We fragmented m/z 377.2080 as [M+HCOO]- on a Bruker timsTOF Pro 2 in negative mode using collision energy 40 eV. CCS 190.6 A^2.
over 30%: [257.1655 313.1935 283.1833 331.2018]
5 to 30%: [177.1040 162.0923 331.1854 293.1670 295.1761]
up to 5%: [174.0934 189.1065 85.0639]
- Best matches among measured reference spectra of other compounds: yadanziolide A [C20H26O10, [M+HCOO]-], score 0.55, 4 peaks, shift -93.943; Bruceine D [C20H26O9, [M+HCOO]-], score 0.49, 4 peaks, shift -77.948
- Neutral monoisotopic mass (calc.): 332.2100
- Possible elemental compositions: C19H28N2O3 (-0.6 ppm), C9H26F2N8O3 (+0.6 ppm), C12H28N8OS (-2.7 ppm), C16H29FN2O4 (-4.0 ppm), C19H31ClF2 (+4.7 ppm); 17 CHNOPSFCl formulas within 10 ppm
- Molecular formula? C19H28N2O3
- Annotate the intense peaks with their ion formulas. 331.2018 C19H27N2O3-; 313.1935 C19H25N2O2-; 283.1833 C18H23N2O-; 257.1655 C16H21N2O-; 177.1040 C10H13N2O-
- So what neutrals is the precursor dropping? CH2O2 (formic acid from the adduct) to 331.2018
- Which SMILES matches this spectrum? Cc1ccc(CNC(=O)CN2CCCC2C2COCCC2O)cc1
